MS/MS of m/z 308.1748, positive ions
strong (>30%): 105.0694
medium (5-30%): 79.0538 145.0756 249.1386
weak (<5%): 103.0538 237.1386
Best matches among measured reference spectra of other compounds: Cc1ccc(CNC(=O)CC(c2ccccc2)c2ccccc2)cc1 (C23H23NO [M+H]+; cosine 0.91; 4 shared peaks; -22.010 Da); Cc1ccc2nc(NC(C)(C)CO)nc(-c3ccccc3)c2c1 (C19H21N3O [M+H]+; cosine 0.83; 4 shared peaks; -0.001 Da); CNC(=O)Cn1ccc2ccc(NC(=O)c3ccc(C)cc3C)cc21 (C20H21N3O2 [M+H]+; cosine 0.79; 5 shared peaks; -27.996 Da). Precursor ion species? [M+H]+. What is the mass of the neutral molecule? 307.1685. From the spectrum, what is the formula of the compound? C19H21N3O. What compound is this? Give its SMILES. CC(=O)NCCc1nc2ccccc2n1CCc1ccccc1. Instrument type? Orbitrap ID-X. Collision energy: 60% (normalized).
